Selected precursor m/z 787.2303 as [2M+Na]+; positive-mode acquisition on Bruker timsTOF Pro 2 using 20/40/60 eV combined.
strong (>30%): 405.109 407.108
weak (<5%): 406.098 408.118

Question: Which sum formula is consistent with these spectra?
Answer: C20H19ClN4O2
Question: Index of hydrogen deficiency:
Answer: 13
